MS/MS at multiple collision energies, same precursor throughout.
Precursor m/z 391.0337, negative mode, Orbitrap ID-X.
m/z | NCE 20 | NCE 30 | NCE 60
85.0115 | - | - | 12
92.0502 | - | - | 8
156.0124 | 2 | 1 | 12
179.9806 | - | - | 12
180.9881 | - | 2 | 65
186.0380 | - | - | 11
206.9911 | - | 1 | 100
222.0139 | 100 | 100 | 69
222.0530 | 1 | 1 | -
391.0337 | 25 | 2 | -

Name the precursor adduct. [M-H]-
Interpreted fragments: 222.0139 C11H9ClNS-; 186.0380 C11H8NS-; 156.0124 C6H6NO2S-
Formula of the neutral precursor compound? C18H17ClN2O2S2
Which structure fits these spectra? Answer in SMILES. Cc1nc(-c2ccc(Cl)cc2)sc1CCNS(=O)(=O)c1ccccc1
